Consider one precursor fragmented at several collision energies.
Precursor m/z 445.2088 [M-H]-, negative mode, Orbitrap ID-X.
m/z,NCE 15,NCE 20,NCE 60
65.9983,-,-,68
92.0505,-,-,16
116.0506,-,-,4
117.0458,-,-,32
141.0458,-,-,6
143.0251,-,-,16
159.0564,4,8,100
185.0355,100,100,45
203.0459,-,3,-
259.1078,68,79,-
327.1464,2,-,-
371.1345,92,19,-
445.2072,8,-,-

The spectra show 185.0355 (C10H5N2O2-) as the strongest signal at low energy, with 159.0564 (C9H7N2O-) taking its place at high energy.
Which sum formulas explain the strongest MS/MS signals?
371.1345 C18H19N4O5-, 259.1078 C14H15N2O3-, 185.0355 C10H5N2O2-, 159.0564 C9H7N2O-, 117.0458 C7H5N2-, 92.0505 C6H6N-, 65.9983 C3NO-
Which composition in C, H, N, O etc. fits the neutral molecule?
C22H30N4O6
What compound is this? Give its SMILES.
CC(C)(C)OC(=O)Nc1ccc(-c2cc(C(=O)NCCCCCCC(=O)NO)no2)cc1
